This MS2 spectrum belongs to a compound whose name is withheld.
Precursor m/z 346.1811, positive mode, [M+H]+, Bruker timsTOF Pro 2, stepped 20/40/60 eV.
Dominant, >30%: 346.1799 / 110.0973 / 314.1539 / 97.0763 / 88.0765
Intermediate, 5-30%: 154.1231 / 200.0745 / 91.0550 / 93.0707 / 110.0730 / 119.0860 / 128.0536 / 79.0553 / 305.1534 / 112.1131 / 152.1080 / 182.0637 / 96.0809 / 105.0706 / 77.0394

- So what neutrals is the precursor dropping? CH4O (methanol) to 314.1539
- Top-ranked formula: C15H27N3O4S
- Groups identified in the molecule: methoxy, nitrile, sulfonamide, piperidine
- Structure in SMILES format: COCCN(CCC#N)S(=O)(=O)N1CCCC2(CCOCC2)C1
